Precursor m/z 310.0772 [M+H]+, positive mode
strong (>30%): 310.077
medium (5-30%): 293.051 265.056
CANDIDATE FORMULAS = C14H16ClN3OS (-1.1 ppm), C7H15F4N5S2 (-1.9 ppm), C11H14ClF2N3O3 (+2.4 ppm), C9H19ClF2NO4P (-2.9 ppm), C7H7F4N9O (-3.4 ppm); 31 CHNOPSFCl formulas within 5 ppm
FORMULA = C14H16ClN3OS
FRAGMENTS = 293.051 C14H14ClN2OS+, 265.056 C13H14ClN2S+
NEUTRAL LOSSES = H3N (ammonia) to 293.051; CH3NO (formamide (or NH3 + CO)) to 265.056
SMILES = Cc1cc(Cl)cc2sc(N3CCC(C(N)=O)CC3)nc12
INSTRUMENT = Orbitrap ID-X
COLLISION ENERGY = NCE 20%
